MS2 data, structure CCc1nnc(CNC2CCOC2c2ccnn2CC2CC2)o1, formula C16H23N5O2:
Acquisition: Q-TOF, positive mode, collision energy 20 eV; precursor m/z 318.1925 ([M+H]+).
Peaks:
mz = [98.060, 99.055, 135.092, 136.089, 148.088, 153.103, 166.098, 189.126, 190.134, 191.119, 196.109, 202.134, 215.129, 220.145, 227.129, 246.135, 264.146, 288.182, 300.182, 318.193];
intensity = [5, 12, 6, 4, 12, 100, 9, 4, 5, 10, 9, 13, 5, 30, 4, 11, 8, 15, 21, 43];
CCS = 172.6
